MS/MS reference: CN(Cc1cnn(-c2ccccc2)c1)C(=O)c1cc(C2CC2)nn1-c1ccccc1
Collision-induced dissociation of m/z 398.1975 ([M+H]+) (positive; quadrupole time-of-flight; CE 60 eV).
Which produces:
77.038 27
103.054 12
104.050 20
117.058 20
128.050 45
130.065 47
140.050 9
142.053 14
155.061 6
156.068 13
157.077 100
CCS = 200.0
